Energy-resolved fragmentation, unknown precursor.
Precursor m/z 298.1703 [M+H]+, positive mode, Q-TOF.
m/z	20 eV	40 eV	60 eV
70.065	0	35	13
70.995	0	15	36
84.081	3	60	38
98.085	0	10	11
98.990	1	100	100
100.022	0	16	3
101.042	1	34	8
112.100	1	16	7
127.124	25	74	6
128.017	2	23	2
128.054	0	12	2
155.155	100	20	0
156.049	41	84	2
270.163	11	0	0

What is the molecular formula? C13H23N5OS. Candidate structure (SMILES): CCN1CCN(CCCNC(=O)c2snnc2C)CC1.
